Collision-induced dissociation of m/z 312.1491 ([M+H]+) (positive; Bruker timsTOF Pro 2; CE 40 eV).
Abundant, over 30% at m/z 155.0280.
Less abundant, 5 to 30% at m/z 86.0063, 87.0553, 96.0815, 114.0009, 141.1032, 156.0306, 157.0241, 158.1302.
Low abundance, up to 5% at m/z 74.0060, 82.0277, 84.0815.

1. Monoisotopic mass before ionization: 311.1416
2. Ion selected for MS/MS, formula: C13H22N5O2S+
3. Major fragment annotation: 155.0280 C6H7N2OS+; 141.1032 C7H13N2O+; 96.0815 C6H10N+
4. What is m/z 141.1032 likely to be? C7H13N2O+
5. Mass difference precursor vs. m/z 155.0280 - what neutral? C7H15N3O
6. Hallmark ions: 84.0815 = tetrahydropyridinium (piperidine type)
7. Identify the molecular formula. C13H21N5O2S
8. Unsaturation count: 6
9. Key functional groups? amide, tertiary amine, aniline nitrogen, piperidine
10. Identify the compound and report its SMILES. CNc1snc(C)c1C(=O)NC1CCN(CC(N)=O)CC1
